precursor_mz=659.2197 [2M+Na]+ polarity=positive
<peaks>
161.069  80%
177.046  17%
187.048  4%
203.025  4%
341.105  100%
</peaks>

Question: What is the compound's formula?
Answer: C15H18N4O2S
Question: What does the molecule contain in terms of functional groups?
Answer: methoxy; urea; pyridine; thiazole
Question: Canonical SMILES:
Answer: COc1ccc(C)nc1NC(=O)NCc1nc(C2CC2)cs1
Question: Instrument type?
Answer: Bruker timsTOF Pro 2
Question: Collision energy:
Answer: 40 eV
Question: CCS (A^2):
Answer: 252.5
